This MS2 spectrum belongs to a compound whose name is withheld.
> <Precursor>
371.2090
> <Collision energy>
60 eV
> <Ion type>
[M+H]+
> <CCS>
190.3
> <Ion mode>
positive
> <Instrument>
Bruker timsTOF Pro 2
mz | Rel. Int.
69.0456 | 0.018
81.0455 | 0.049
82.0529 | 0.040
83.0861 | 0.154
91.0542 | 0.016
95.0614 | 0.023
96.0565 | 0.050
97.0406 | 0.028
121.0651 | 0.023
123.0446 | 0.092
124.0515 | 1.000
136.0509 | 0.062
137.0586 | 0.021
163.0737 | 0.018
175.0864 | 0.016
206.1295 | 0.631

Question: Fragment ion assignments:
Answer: 206.1295 C11H16N3O+; 136.0509 C6H6N3O+; 124.0515 C5H6N3O+; 123.0446 C7H7O2+; 83.0861 C6H11+
Question: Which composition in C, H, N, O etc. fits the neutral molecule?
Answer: C20H26N4O3
Question: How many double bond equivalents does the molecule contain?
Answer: 10
Question: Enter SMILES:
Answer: Cn1cc(NC(=O)N2CCOc3cc(O)ccc3C2)c(C2CCCCC2)n1
